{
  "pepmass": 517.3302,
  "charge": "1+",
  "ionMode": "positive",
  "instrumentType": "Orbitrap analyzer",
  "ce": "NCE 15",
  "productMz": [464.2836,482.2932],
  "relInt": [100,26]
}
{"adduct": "[M+NH4]+", "candidate_formulas": "C20H44ClFN7O2P (-0.6 ppm), C26H45NO6S (-0.8 ppm), C30H45NOS2 (+4.2 ppm), C22H44F2N3O5P (-4.6 ppm); 52 CHNOPSFCl formulas within 5 ppm", "formula": "C26H45NO6S", "precursor_ion": "C26H49N2O6S+", "class": "Lipids and lipid-like molecules > Steroids and steroid derivatives > Bile acids, alcohols and derivatives", "smiles": "C1(O)CC2CC(O)CCC2(C)C2CCC3(C)C(C(C)CCC(=O)NCCS(=O)(=O)O)CCC3C12", "main_genus": "Homo"}
